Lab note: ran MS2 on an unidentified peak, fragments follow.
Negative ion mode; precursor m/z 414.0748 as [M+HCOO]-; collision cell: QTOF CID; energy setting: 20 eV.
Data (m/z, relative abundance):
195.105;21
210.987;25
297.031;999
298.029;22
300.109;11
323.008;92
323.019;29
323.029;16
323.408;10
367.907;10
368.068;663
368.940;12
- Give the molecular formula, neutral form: C15H17Cl2N5O2
- Canonical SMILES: CCNC(=O)NCCNC(=O)c1cn(-c2ccc(Cl)c(Cl)c2)cn1
